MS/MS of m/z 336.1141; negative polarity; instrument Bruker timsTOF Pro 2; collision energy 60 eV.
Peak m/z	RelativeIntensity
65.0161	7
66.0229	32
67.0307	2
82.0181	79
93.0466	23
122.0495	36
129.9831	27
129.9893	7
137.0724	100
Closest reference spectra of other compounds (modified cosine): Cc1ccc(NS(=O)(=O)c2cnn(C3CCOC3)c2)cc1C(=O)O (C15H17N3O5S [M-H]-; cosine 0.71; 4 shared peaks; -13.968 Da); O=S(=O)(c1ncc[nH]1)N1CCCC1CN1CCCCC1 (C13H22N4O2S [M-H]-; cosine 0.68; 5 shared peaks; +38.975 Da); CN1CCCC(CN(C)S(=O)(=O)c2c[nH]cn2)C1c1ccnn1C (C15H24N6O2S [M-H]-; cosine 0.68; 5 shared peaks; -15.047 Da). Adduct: [M-H]-. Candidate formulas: C14H19N5O3S (+1.5 ppm), C13H21ClFN3O4 (+2.7 ppm), C13H23NO7S (+5.5 ppm), C14H19F4N3S (-6.5 ppm); 62 CHNOPSFCl formulas within 10 ppm. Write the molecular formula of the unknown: C14H19N5O3S. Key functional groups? sulfonamide; pyridine; pyrrolidine; imidazole. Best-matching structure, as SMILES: c1(S(=O)(=O)N2CCC(Oc3cccnc3N(C)C)C2)c[nH]cn1.
